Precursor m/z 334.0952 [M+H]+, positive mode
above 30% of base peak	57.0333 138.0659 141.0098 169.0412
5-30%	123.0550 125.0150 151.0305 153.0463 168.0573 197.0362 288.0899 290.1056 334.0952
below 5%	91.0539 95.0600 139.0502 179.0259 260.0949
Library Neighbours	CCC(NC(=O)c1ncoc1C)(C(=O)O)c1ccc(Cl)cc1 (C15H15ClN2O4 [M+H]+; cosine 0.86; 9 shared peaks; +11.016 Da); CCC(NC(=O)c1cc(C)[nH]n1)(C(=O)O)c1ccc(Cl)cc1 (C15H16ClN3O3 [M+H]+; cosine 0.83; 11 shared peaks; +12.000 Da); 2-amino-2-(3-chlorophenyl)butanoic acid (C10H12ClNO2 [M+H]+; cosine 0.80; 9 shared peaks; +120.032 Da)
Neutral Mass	333.0880
Candidate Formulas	C16H16ClN3O3 (-0.3 ppm), C11H19ClF3N3OS (-3.1 ppm), C12H17FN3O5P (-3.2 ppm); 33 CHNOPSFCl formulas within 5 ppm
Formula	C16H16ClN3O3
Neutral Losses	CH2O2 (formic acid (or H2O + CO)) to 288.0899
Smiles	CCC(NC(=O)c1ccnc(C)n1)(C(=O)O)c1ccc(Cl)cc1
Instrument	Orbitrap ID-X
Collision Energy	20% (normalized)
